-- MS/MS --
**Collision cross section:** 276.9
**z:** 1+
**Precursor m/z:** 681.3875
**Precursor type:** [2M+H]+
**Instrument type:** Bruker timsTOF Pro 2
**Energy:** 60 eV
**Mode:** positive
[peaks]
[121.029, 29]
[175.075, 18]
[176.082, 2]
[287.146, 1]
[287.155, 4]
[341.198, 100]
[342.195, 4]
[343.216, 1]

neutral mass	340.1899
formula	C19H24N4O2
fragments	341.198 C19H25N4O2+; 175.075 C11H11O2+; 121.029 C7H5O2+
smiles	c1cc(C(=O)N2CCn3c(nnc3C(C)C)C2)ccc1OCC1CC1
